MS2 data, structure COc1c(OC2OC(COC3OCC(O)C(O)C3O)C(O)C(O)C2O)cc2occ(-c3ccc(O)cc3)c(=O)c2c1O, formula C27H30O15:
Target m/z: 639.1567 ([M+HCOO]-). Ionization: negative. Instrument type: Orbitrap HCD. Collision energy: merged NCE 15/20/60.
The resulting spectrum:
240.0427 2 C14H8O4-
283.0249 3 C15H7O6-
284.0327 100 C15H8O6-
299.0560 91 C16H11O6-
